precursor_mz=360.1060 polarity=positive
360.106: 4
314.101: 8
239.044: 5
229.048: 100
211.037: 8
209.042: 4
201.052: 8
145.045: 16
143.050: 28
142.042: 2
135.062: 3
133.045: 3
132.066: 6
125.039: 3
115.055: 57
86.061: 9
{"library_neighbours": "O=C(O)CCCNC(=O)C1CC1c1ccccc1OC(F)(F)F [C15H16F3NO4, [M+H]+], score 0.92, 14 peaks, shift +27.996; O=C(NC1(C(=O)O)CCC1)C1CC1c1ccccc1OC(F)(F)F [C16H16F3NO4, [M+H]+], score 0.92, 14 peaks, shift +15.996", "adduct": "[M+H]+", "candidate_formulas": "C14H19ClFN5OS (+1.2 ppm), C16H16F3NO5 (+1.9 ppm), C9H19ClF5N5S (+4.8 ppm); 97 CHNOPSFCl formulas within 10 ppm", "formula": "C16H16F3NO5", "smiles": "O=C(O)C1COCCN1C(=O)C1CC1c1ccccc1OC(F)(F)F", "instrument": "Bruker timsTOF Pro 2", "collision_energy": "20/40/60 eV combined", "ccs": "173.1"}
